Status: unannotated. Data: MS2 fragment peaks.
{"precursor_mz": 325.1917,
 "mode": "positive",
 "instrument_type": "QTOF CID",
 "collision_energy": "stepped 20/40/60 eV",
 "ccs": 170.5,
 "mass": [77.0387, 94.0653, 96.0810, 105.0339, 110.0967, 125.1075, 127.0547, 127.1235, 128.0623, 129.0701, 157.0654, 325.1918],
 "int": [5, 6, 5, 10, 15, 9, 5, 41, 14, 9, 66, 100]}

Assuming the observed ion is [M+H]+, M is 325.1917 - 1.0073 = 324.1844 Da.
The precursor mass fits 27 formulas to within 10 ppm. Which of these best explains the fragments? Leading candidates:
C20H24N2O2 +2.0 ppm, 100%
C15H25ClN6 +4.6 ppm, 97%
C13H21FN8O +6.7 ppm, 100%
Result: C20H24N2O2 (+2.0 ppm, RDBE 10). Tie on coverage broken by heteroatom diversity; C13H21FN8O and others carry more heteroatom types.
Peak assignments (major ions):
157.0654 C11H9O+, loss of C9H16N2O
129.0701 C10H9+, loss of C10H16N2O2
128.0623 C10H8+, loss of C10H17N2O2
127.1235 C7H15N2+, loss of C13H10O2
125.1075 C7H13N2+, loss of C13H12O2
110.0967 C7H12N+, loss of C13H13NO2
105.0339 C7H5O+, loss of C13H20N2O
These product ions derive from C(=O)(CCc1ccc(-c2ccccc2)o1)N1CCC2CNCC2C1, molecular formula C20H24N2O2.
